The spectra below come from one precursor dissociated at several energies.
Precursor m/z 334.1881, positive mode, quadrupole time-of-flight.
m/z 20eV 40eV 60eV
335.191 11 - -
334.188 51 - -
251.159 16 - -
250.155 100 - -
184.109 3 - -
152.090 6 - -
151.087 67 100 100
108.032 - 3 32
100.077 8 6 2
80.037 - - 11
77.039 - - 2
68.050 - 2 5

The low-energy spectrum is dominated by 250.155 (C13H20N3O2+), the high-energy spectrum by 151.087 (C8H11N2O+).
Identify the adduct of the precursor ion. [M+H]+
Fragment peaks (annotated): 250.155 C13H20N3O2+, 151.087 C8H11N2O+, 80.037 C4H4N2+
Identify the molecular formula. C16H23N5O3
Best-matching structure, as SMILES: COC1CC(c2nc(C)no2)N(C(=O)c2cc(CC(C)C)n[nH]2)C1
